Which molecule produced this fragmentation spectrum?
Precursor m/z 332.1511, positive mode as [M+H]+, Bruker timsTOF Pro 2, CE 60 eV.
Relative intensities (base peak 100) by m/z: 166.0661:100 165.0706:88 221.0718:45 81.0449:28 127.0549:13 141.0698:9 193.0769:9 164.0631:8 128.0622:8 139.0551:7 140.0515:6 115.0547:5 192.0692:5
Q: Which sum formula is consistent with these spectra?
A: C19H17N5O
Q: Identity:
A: N-[(1H-imidazol-4-yl)methyl]-N-methyl-5-(naphthalen-2-yl)-1H-pyrazole-3-carboxamide
Q: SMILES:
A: CN(Cc1c[nH]cn1)C(=O)c1cc(-c2ccc3ccccc3c2)[nH]n1
